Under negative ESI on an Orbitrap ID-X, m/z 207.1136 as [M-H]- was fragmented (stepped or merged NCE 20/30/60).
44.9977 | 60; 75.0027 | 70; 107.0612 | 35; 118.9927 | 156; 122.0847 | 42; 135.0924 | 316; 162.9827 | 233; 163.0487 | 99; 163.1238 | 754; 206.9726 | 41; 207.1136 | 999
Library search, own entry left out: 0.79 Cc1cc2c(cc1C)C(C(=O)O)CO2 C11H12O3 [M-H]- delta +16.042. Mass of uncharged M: 208.1212. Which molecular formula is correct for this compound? C11H16N2O2. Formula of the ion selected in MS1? C11H15N2O2-. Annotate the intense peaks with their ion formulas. 163.1238 C10H15N2-, 135.0924 C8H11N2-, 44.9977 CHO2-. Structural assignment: CC(C)c1nc2c([nH]1)CC(C(=O)O)CC2.
